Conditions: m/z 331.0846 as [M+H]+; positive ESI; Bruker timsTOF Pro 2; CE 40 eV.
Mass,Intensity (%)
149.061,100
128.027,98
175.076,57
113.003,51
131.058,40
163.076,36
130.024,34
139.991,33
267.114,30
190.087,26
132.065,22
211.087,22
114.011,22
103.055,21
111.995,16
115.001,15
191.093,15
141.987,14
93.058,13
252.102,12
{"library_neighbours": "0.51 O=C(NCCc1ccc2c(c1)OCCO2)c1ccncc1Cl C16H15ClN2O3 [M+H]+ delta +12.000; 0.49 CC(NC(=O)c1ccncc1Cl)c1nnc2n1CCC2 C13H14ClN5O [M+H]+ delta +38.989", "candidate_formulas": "C17H15ClN2O3 (+0.6 ppm), C11H15F4N2O3P (+5.1 ppm), C23H10N2O (-6.0 ppm), C10H9F3N8O2 (-8.3 ppm); 82 CHNOPSFCl formulas within 10 ppm", "formula": "C17H15ClN2O3", "name": "3-chloro-N-[2-(2,3-dihydro-1,4-benzodioxin-6-yl)cyclopropyl]pyridine-4-carboxamide", "smiles": "O=C(NC1CC1c1ccc2c(c1)OCCO2)c1ccncc1Cl"}
